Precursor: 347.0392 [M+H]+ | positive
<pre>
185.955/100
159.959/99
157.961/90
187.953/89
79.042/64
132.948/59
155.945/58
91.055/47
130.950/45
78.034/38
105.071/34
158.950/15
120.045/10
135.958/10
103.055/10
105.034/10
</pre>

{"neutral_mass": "346.0317", "formula": "C16H15BrN2O2", "rdbe": "10", "smiles": "O=C(c1cncc(Br)c1)N1CCOC(c2ccccc2)C1", "instrument": "Bruker timsTOF Pro 2", "collision_energy": "60 eV", "ccs": "173.6"}
